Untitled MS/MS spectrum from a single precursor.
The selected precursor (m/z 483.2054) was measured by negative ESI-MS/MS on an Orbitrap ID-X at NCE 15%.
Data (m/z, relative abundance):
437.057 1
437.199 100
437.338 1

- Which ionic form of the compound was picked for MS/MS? [M+HCOO]-
- MONOISOTOPIC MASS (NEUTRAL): 438.2067
- Write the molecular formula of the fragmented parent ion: C25H28FN4O5-
- Fragment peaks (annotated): 437.199 C24H26FN4O3-
- What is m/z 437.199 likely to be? C24H26FN4O3-
- What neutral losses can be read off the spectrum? CH2O2 (formic acid from the adduct) to 437.199
- What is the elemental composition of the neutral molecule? C24H27FN4O3
- In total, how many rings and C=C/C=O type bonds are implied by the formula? 13
- Which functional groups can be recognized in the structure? amide, imide, tertiary amine, urea, benzene ring, piperidine, aryl fluoride
- Suggested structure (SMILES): O=C(CN1CCC2(CC1)NC(=O)N(Cc1ccc(F)cc1)C2=O)NCCc1ccccc1
